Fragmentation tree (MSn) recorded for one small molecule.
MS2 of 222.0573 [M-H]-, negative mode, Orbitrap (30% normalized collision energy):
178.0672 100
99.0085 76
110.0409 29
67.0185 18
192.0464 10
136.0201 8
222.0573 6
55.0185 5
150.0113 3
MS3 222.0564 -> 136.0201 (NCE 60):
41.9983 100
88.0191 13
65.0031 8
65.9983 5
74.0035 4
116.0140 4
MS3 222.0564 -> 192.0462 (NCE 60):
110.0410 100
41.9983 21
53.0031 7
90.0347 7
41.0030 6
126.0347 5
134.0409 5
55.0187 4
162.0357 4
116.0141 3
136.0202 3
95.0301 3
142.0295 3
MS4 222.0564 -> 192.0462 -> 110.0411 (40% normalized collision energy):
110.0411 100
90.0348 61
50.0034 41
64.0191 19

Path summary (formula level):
C11H9FNO3- -(C4H6O2)-> C7H3FNO-
C11H9FNO3- -(CH2O)-> C10H7FNO2- -(C4H2O2)-> C6H5FN-
FORMULA	C11H10FNO3
SMILES	O=C(O)C1CC(=O)N(c2ccc(F)cc2)C1
